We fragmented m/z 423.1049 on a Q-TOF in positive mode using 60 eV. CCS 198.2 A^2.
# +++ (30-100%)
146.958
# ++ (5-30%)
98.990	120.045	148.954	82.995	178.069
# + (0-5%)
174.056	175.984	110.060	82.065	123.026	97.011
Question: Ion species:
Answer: [M+H]+
Question: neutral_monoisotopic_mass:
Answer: 422.0970
Question: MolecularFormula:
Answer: C19H22N2O5S2
Question: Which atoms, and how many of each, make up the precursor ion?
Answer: C19H23N2O5S2+
Question: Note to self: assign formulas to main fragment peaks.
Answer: 146.958 C4H3O2S2+, 120.045 C7H6NO+, 82.995 C4H3S+
Question: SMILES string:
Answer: CCOC(=O)c1ccccc1NC(=O)C1CCCN(S(=O)(=O)c2cccs2)C1
